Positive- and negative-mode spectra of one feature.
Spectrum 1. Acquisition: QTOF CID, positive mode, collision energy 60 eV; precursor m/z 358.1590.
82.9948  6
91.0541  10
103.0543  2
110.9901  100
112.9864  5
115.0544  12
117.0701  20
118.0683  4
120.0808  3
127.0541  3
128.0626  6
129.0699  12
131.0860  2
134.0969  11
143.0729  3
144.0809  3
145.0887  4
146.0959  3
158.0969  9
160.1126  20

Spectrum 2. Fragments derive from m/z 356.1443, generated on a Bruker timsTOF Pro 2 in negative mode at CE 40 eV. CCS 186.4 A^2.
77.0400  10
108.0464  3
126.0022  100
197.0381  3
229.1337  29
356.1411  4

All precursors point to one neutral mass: 357.1517 from 358.1590 as [M+H]+; 357.1516 from 356.1443 as [M-H]-.
{"formula": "C19H23N3O2S", "fragments": "from the [M-H]- precursor, 229.1337 C14H17N2O-, 126.0022 C5H4NOS-, 77.0400 C6H5-", "smiles": "CN1CCC(NC(=O)CCNC(=O)c2ccsc2)C1c1ccccc1"}
